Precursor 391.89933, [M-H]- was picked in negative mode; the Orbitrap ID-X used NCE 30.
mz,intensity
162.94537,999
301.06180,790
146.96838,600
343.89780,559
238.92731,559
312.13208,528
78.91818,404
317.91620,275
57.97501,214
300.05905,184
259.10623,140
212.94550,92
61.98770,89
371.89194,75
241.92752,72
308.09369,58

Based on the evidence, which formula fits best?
C11H9BrFN3OS3
Which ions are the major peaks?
371.89194 C11H7BrN3OS3-; 317.91620 C9H6BrFN3S2-; 241.92752 C8H5BrNOS-; 162.94537 C3H3N2S3-; 78.91818 Br-; 57.97501 CNS-
Count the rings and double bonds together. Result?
8
Structural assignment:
CSc1nsc(SCC(=O)Nc2ccc(Br)cc2F)n1
